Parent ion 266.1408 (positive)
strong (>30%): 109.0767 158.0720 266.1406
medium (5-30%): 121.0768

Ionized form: [M+H]+. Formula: C15H15N5. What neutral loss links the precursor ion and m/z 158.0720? C6H8N2. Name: 4-{1-methyl-1H,4H,5H,6H,7H-imidazo[4,5-c]pyridin-5-yl}quinazoline. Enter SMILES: Cn1cnc2c1CCN(c1ncnc3ccccc13)C2. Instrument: Bruker timsTOF Pro 2. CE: 20 eV. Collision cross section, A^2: 161.6.
